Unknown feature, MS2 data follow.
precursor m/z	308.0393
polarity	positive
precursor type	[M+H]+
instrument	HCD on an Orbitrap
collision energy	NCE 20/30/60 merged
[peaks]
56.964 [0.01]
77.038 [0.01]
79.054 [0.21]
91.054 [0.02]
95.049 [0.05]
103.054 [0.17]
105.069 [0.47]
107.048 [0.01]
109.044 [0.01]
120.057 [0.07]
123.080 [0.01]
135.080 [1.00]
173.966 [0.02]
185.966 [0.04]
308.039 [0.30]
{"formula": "C13H14BrN3O", "smiles": "COc1cccc(CCNc2ncc(Br)cn2)c1"}
